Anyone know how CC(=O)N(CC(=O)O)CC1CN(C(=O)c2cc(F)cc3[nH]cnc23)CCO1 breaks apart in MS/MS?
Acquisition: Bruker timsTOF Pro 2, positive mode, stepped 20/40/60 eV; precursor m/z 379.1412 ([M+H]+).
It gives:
(114.0550 | 0.09) [C5H8NO2+] (135.0357 | 0.29) [C7H4FN2+] (162.0465 | 0.10) [C8H5FN3+] (163.0305 | 1.00) [C8H4FN2O+] (206.0725 | 0.21) [C10H9FN3O+] (291.1255 | 0.16) [C14H16FN4O2+] (337.1311 | 0.27) [C15H18FN4O4+] (379.1418 | 0.60) [C17H20FN4O5+]
CCS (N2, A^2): 183.2
